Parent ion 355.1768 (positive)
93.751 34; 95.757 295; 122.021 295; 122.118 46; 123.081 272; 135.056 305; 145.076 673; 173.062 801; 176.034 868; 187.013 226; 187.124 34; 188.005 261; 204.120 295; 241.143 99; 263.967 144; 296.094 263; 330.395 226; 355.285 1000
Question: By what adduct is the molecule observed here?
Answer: [M+H]+
Question: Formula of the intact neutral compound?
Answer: C19H22N4O3
Question: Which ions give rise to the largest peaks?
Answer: 296.094 C15H12N4O3+, 187.124 C12H15N2+, 173.062 C11H9O2+, 135.056 C7H7N2O+
Question: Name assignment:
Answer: 4-(5-ethyl-1-benzofuran-3-carbonyl)-1-methyl-2-(3-methyl-1,2,4-oxadiazol-5-yl)piperazine
Question: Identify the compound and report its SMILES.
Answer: CCc1ccc2occ(C(=O)N3CCN(C)C(c4nc(C)no4)C3)c2c1
Question: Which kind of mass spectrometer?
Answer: Bruker timsTOF Pro 2
Question: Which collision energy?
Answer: 40 eV
Question: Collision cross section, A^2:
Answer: 264.5
